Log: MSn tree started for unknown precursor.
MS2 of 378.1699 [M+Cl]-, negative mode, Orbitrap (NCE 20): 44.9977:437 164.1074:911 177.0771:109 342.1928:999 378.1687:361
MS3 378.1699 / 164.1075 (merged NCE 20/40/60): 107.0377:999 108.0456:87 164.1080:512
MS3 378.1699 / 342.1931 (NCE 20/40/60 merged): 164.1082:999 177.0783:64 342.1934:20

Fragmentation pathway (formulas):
C18H25ClN5O2-, minus C8H11ClN4O gives C10H14NO-
C18H25ClN5O2-, minus ClH gives C18H24N5O2-
State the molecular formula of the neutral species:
C18H25N5O2
Annotation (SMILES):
c1ccc(NC(=O)NC2CCc3nc(C)nn3C2)cc1OCC(C)C
